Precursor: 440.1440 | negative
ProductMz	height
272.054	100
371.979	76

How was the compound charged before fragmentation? [M+Cl]-. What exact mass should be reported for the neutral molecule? 405.1752. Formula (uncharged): C22H25F2NO4. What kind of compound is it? Organoheterocyclic compounds > Benzopyrans > 1-benzopyrans. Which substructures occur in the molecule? alcohol, secondary amine, benzene ring, aryl fluoride. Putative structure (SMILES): O1c2ccc(F)cc2CCC1C(O)CNCC(O)C1CCc2cc(F)ccc2O1. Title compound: Levonebivolol. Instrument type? Orbitrap ID-X. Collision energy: NCE 20.
